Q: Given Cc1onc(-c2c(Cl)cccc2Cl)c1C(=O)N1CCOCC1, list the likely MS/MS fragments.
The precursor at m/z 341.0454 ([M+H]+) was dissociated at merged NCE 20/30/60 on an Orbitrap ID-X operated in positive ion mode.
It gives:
strong (>30%): 211.9666 [C9H4Cl2NO+] 341.0453 [C15H15Cl2N2O3+] 253.9771 [C11H6Cl2NO2+]
medium (5-30%): 183.9715 [C8H4Cl2N+] 43.0179 [C2H3O+]
weak (<5%): 156.9606
